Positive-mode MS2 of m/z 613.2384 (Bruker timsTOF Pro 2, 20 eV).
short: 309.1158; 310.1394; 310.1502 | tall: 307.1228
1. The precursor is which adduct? [2M+H]+
2. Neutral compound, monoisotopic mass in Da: 306.1150
3. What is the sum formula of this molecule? C14H18N4O2S
